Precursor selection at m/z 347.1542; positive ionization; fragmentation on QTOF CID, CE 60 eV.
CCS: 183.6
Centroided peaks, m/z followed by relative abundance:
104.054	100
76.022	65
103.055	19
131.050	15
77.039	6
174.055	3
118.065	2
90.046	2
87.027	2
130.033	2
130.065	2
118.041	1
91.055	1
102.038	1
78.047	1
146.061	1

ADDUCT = [M+H]+
FORMULA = C17H22N4O2S
SMILES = CCc1noc(-c2ccc(CCNC(=O)N3CCSCC3)cc2)n1
